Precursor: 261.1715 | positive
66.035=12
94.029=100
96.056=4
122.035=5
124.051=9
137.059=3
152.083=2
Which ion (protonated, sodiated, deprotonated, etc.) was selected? [M+H]+. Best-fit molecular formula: C14H20N4O. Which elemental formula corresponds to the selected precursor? C14H21N4O+. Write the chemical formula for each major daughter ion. 124.051 C5H6N3O+, 94.029 C5H4NO+, 66.035 C4H4N+. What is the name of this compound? N-(3-ethyl-1-methyl-1H-pyrazol-5-yl)-1-(propan-2-yl)-1H-pyrrole-2-carboxamide. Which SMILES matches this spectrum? CCc1cc(NC(=O)c2cccn2C(C)C)n(C)n1. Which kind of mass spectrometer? Bruker timsTOF Pro 2. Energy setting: 60 eV. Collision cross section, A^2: 168.8.
